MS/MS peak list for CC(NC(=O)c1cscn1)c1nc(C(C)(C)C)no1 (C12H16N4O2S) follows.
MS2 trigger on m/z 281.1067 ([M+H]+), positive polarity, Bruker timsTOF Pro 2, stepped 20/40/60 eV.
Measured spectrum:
over 30%: [111.9858 [C4H2NOS+] / 155.0280 [C6H7N2OS+]]
5 to 30%: [281.1070 [C12H17N4O2S+] / 83.9905 [C3H2NS+]]
up to 5%: [183.0233 / 153.1027 [C8H13N2O+]]
Collision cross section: 163.4
